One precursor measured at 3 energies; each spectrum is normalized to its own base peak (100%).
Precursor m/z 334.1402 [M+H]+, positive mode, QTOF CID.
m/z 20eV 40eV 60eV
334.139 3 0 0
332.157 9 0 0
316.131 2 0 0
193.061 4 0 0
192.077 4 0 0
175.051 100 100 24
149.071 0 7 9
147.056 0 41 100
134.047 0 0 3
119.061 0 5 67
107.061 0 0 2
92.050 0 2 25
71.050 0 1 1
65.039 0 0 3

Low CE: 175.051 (C9H7N2O2+) most intense. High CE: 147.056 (C8H7N2O+) most intense.
Interpreted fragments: 175.051 C9H7N2O2+; 147.056 C8H7N2O+; 119.061 C7H7N2+; 92.050 C6H6N+
Molecular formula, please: C16H19N3O5
Which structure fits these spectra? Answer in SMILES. Cn1c(=O)[nH]c2ccc(C(=O)NC3(CC(=O)O)CCOCC3)cc21
